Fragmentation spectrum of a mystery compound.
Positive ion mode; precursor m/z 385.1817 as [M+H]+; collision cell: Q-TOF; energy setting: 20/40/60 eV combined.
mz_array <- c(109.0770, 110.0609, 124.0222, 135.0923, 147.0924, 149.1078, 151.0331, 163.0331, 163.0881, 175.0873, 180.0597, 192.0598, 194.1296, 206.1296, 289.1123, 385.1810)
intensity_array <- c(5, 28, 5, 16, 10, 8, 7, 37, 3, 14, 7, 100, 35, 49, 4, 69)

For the [M+H]+ case the neutral comes to 385.1817 - 1.0073 = 384.1744 Da.
Exam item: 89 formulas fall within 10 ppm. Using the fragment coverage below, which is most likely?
C16H25FN6O2S +0.1 ppm, 100%
C17H29N4O2PS -1.2 ppm, 100%
C19H24N6OS +3.1 ppm, 100%
C15H24N6O6 -3.4 ppm, 100%
Coverage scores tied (C19H24N6OS, C15H24N6O6); formula set to C19H24N6OS (+3.1 ppm, RDBE 11).
Reading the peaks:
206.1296 C11H16N3O+, loss of C8H9N3S
194.1296 C10H16N3O+, loss of C9H9N3S
192.0598 C9H10N3S+, loss of C10H15N3O
175.0873 C10H11N2O+, loss of C9H14N4S
163.0331 C8H7N2S+, loss of C11H18N4O
135.0923 C8H11N2+, loss of C11H14N4OS
110.0609 C6H8NO+, loss of C13H17N5S
Annotation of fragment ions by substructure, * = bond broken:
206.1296 *CC1CC(=O)N(C)C1c1cnn(C)c1C
194.1296 *C1CC(=O)N(C)C1c1cnn(C)c1C
192.0598 *CNc1nc(C)nc2scc(C)c12
163.0331 *c1nc(C)nc2scc(C)c12
Result: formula C19H24N6OS, SMILES Cc1nc(NCC2CC(=O)N(C)C2c2cnn(C)c2C)c2c(C)csc2n1
